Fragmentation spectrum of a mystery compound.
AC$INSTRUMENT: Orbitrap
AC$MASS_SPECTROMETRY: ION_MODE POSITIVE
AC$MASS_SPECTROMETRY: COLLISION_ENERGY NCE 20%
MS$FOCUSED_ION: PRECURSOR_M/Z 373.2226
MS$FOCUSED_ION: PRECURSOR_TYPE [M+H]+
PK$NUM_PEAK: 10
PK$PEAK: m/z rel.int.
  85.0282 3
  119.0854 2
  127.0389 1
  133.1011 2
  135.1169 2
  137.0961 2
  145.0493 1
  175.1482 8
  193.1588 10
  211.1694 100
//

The [M+H]+ assignment implies a neutral mass of 373.2226 - 1.0073 = 372.2153 Da.
26 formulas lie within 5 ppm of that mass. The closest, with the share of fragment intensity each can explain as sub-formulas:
C14H29N8O2P +0.6 ppm, 98%
C20H36O2S2 -0.9 ppm, 98%
C19H32O7 +1.4 ppm, 100%
C20H28N4O3 -2.2 ppm, 99%
Rather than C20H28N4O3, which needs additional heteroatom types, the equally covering C19H32O7 is selected (+1.4 ppm, RDBE 4).
Interpreting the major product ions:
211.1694 C13H23O2+, loss of an anhydrohexose (C6H10O5)
193.1588 C13H21O+, loss of a hexose (C6H12O6)
175.1482 C13H19+, loss of C6H14O7
85.0282 C4H5O2+, loss of C15H28O5
Substructure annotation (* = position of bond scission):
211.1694 *OC(C)CCC1=C(C)C(=O)CCC1(C)C
193.1588 *C(C)CCC1=C(C)C(=O)CCC1(C)C
Answer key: Megastigm-5-en-4-one 9-glucoside (C19H32O7); SMILES CC1=C(CCC(C)OC2OC(CO)C(O)C(O)C2O)C(C)(C)CCC1=O
npclassifier: Terpenoids; Apocarotenoids; Megastigmanes
Natural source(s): Lamium album
